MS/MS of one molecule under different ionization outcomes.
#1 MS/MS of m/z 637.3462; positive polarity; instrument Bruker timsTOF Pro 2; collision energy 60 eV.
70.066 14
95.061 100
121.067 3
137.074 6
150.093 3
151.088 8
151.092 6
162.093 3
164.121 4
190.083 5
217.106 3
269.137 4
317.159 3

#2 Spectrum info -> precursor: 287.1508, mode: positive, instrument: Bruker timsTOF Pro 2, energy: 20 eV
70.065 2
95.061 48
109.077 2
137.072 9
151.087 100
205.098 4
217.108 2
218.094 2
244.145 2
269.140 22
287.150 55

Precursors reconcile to 318.1695 from 637.3462 as [2M+H]+, 318.1697 from 287.1508 as [M+H-CH3OH]+.
Write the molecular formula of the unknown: C16H22N4O3
Fragment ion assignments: from the [M+H-CH3OH]+ precursor, 269.140 C15H17N4O+, 205.098 C11H13N2O2+, 151.087 C8H11N2O+, 137.072 C7H9N2O+, 95.061 C5H7N2+
Propose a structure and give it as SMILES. COCc1ccc(C2CCCN2C(=O)NCc2cnn(C)c2)o1
